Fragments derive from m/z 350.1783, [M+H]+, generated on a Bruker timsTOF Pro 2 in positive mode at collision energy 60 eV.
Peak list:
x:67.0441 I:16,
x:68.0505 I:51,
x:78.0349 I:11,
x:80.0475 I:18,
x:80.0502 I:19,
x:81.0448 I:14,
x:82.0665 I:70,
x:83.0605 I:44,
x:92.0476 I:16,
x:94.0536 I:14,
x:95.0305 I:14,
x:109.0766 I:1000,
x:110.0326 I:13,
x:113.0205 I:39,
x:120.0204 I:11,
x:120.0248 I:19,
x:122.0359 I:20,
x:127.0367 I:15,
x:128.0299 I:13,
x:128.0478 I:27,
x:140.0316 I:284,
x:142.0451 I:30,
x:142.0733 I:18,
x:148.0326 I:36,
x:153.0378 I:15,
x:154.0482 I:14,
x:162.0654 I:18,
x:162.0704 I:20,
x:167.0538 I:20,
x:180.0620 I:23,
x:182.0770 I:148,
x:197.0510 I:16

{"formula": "C17H21F2N5O", "smiles": "CC(NC(=O)NC1CCN(c2ccc(F)cc2F)C1)c1cnn(C)c1"}
